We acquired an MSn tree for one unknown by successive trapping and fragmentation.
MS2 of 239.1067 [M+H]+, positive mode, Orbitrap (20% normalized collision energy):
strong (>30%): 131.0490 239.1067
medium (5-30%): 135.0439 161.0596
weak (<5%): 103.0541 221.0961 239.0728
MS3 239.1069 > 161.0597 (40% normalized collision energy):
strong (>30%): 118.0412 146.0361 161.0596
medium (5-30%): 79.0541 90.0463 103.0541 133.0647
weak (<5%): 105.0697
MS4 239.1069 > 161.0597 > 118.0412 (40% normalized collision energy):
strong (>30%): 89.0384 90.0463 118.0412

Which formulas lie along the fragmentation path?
C16H15O2+ -(C6H6)-> C10H9O2+ -(C2H3O)-> C8H6O+
Elemental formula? C16H14O2
Structural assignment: COc1ccc(C(=O)C=Cc2ccccc2)cc1
Proper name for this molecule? 4'-Methoxychalcone
